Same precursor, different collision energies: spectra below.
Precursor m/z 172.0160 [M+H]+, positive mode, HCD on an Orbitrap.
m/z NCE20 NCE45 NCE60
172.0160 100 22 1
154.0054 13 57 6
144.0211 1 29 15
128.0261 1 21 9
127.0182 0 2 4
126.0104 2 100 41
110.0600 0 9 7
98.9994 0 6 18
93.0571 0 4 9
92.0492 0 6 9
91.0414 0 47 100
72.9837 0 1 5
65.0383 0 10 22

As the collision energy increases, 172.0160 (C7H7ClNO2+) gives way to 91.0414 (C6H5N+) as the dominant ion.
FORMULA: C7H6ClNO2
SMILES: Cc1c(Cl)cncc1C(=O)O
NAME: 5-Chloro-4-methylnicotinic acid
